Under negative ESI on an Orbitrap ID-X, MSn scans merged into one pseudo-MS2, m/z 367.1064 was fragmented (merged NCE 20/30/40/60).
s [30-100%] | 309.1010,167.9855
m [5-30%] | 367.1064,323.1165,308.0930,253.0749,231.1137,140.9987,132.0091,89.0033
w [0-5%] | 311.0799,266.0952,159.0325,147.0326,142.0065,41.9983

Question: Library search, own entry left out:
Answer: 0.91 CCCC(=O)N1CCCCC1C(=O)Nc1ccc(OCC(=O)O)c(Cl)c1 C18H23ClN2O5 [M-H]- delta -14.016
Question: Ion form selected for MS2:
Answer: [M-H]-
Question: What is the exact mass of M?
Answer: 368.1139
Question: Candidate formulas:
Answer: C17H21ClN2O5 (-0.6 ppm), C13H19F3N4O3S (+1.8 ppm), C15H25FO5S2 (+2.5 ppm); 63 CHNOPSFCl formulas within 5 ppm
Question: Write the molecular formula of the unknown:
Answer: C17H21ClN2O5
Question: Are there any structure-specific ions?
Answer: 41.9983 = cyanate
Question: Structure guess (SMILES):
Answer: CCC(=O)N1CCCCC1C(=O)Nc1ccc(OCC(=O)O)c(Cl)c1
